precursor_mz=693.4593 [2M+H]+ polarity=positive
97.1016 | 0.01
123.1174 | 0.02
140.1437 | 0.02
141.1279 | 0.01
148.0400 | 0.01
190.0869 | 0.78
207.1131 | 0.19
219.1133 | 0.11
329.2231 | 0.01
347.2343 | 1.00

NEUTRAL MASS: 346.2256
FORMULA: C20H30N2O3
FRAGMENTS: 347.2343 C20H31N2O3+, 207.1131 C11H15N2O2+, 190.0869 C11H12NO2+
SMILES: O1CCC(CNC(=O)c2ccc(C(=O)NC(C)C)cc2)C1C(C)(C)C
INSTRUMENT: Bruker timsTOF Pro 2
COLLISION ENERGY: 20/40/60 eV combined
CCS: 271.1
